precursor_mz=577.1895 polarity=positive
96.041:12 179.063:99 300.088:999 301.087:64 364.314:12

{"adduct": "[2M+Na]+", "neutral_mass": "277.0997", "formula": "C12H15N5OS", "rdbe": "8", "name": "1-(pyridazin-3-yl)-3-[2-(1,3-thiazol-2-yl)butan-2-yl]urea", "smiles": "CCC(C)(NC(=O)Nc1cccnn1)c1nccs1", "instrument": "Bruker timsTOF Pro 2", "collision_energy": "20 eV", "ccs": "231.4"}
